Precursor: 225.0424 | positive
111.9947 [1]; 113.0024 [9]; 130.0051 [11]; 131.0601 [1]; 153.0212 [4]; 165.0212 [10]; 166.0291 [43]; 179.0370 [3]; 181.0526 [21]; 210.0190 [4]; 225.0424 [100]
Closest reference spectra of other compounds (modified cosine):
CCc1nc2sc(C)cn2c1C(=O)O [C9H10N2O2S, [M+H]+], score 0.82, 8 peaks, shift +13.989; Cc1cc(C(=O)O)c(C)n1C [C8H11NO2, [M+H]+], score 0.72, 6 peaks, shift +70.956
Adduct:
[M+H]+
What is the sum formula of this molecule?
C10H9ClN2O2
Annotate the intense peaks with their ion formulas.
210.0190 C9H7ClN2O2+, 181.0526 C9H10ClN2+, 166.0291 C8H7ClN2+, 165.0212 C8H6ClN2+, 153.0212 C7H6ClN2+
What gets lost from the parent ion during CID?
CH3 (a methyl radical) to 210.0190, CO2 (carbon dioxide) to 181.0526
Structural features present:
carboxylic acid, pyridine, imidazole, aryl chloride
Structure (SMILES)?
CCc1nc2ccc(Cl)cn2c1C(=O)O
Instrument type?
Orbitrap ID-X
Collision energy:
stepped or merged NCE 20/45/60
